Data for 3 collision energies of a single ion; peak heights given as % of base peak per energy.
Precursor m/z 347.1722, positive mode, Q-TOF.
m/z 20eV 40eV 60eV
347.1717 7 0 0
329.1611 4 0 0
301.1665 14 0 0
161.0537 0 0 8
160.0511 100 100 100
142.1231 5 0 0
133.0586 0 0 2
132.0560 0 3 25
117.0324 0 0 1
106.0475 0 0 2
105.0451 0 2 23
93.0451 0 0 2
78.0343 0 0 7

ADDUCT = [M+H]+
FRAGMENTS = 301.1665 C16H21N4O2+; 160.0511 C8H6N3O+; 132.0560 C7H6N3+
FORMULA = C17H22N4O4
SMILES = n12ccc(C)nc1c(C(=O)NC1(C(=O)O)CC(OCC)C1(C)C)cn2
